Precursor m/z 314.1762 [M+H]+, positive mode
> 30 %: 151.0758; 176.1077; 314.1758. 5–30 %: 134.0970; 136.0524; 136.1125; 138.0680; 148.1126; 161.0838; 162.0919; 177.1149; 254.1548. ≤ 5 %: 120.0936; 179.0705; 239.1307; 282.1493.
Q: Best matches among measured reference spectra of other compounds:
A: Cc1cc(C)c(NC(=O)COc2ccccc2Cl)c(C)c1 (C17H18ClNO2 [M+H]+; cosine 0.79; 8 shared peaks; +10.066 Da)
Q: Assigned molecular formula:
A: C19H23NO3
Q: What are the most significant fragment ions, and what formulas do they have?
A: 176.1077 C11H14NO+; 162.0919 C10H12NO+; 151.0758 C9H11O2+
Q: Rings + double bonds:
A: 9
Q: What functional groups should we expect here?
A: amide; methoxy; benzene ring
Q: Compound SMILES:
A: COc1cc(C)ccc1OCC(=O)N(C)c1ccc(C)cc1C
Q: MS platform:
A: Bruker timsTOF Pro 2
Q: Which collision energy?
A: 20 eV
Q: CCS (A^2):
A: 177.7
